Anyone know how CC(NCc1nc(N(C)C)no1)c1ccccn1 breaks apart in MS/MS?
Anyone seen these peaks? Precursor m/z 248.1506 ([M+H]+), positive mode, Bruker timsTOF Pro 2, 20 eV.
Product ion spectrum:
x=106.066 y=86; x=126.067 y=8; x=133.077 y=4; x=135.093 y=100; x=142.086 y=4; x=143.094 y=15; x=203.094 y=6; x=248.152 y=22
Collision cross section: 153.8
